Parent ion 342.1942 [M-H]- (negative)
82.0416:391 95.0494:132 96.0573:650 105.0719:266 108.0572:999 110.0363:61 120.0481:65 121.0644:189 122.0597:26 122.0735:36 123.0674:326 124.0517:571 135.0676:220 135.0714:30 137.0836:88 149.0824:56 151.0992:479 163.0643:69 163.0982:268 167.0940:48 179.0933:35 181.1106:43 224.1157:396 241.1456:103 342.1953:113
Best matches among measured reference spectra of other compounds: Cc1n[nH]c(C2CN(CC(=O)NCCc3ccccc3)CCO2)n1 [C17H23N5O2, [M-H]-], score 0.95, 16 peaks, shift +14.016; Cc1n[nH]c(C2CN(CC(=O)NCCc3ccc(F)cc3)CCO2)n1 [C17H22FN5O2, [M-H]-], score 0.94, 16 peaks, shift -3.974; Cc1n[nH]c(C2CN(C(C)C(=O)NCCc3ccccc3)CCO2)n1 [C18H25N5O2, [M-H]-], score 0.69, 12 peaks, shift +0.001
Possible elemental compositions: C13H28F3N5S (-0.8 ppm), C18H25N5O2 (+1.9 ppm), C11H30FN7S2 (+7.8 ppm), C11H30N5O5P (+8.8 ppm); 29 CHNOPSFCl formulas within 10 ppm
Molecular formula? C18H25N5O2
Assigned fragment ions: 163.0643 C7H7N4O-, 108.0572 C5H6N3-, 105.0719 C8H9-, 96.0573 C4H6N3-, 82.0416 C3H4N3-
Seeing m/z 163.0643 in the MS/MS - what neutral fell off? C11H17NO
Which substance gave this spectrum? 2-[2-(3-methyl-1H-1,2,4-triazol-5-yl)morpholin-4-yl]-N-[2-(2-methylphenyl)ethyl]acetamide
Which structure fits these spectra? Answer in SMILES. Cc1n[nH]c(C2CN(CC(=O)NCCc3ccccc3C)CCO2)n1
Which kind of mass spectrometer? Bruker timsTOF Pro 2
Which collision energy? 40 eV
CCS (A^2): 184.1
